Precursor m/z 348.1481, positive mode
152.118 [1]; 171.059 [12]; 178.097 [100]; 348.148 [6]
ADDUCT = [M+H]+
FORMULA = C16H21N5O2S
SMILES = Cc1ccc(NC(=O)NCc2nc3c(s2)COCC3)c(N(C)C)n1
INSTRUMENT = Orbitrap ID-X
COLLISION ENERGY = 15% (normalized)
